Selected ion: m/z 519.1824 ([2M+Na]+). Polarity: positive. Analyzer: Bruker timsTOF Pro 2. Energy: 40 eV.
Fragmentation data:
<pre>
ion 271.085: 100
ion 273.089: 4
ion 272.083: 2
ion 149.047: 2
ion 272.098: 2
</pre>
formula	C13H13FN2O2
